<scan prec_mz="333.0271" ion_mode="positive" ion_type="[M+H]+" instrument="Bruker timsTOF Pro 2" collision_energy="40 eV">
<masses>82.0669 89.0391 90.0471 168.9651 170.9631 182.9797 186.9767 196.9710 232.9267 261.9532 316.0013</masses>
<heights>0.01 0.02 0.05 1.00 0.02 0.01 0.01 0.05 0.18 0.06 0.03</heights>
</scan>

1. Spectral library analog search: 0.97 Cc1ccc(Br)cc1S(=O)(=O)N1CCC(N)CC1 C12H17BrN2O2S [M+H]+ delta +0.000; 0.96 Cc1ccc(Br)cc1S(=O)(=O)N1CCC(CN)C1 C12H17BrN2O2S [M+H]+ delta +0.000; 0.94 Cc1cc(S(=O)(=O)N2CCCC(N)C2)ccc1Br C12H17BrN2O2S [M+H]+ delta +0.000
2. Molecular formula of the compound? C12H17BrN2O2S
3. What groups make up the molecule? primary amine, sulfonamide, benzene ring, piperidine, aryl bromide
4. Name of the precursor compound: 1-(5-bromo-2-methylbenzenesulfonyl)piperidin-3-amine
5. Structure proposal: Cc1ccc(Br)cc1S(=O)(=O)N1CCCC(N)C1
